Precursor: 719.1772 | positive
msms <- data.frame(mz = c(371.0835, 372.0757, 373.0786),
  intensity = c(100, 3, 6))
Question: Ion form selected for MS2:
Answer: [2M+Na]+
Question: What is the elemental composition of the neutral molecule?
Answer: C17H17FN2O3S
Question: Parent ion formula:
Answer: C34H34F2N4NaO6S2+
Question: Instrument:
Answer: Bruker timsTOF Pro 2
Question: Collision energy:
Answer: 20 eV
Question: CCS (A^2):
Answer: 248.3
